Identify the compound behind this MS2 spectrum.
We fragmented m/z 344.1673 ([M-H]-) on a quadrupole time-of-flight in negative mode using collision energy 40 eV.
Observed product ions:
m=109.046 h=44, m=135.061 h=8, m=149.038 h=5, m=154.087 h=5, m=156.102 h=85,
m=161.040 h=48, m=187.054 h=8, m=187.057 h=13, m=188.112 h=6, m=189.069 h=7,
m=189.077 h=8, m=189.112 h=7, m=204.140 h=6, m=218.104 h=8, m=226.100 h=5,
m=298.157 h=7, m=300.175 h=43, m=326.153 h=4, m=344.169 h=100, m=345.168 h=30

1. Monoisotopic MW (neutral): 345.1740
2. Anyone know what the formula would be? C20H24FNO3
3. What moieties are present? carboxylic acid, tertiary amine, benzene ring, piperidine, furan, aryl fluoride
4. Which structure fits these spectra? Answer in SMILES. Cc1cc(F)ccc1-c1ccc(CN2CCCC(CCC(=O)O)C2)o1
